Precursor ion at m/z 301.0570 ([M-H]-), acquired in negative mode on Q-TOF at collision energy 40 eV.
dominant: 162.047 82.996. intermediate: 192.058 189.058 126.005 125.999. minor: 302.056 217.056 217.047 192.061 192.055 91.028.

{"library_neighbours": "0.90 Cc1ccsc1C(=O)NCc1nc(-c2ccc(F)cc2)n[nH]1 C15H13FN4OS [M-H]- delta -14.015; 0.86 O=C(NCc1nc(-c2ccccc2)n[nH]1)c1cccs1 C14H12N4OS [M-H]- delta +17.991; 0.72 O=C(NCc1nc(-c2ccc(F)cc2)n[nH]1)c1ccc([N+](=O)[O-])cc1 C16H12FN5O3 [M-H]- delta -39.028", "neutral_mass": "302.0638", "candidate_formulas": "C14H11FN4OS (+1.7 ppm), C9H11F5N4S (+6.0 ppm), C13H15FO5S (+6.1 ppm), C9H14N6O2S2 (+7.6 ppm), C8H16ClFN4O3S (+9.0 ppm); 59 CHNOPSFCl formulas within 10 ppm", "formula": "C14H11FN4OS", "precursor_ion": "C14H10FN4OS-", "fragments": "189.058 C9H6FN4-; 162.047 C8H5FN3-; 82.996 C4H3S-", "groups": "amide; benzene ring; thiophene; aryl fluoride", "smiles": "O=C(NCc1nc(-c2ccc(F)cc2)n[nH]1)c1cccs1"}
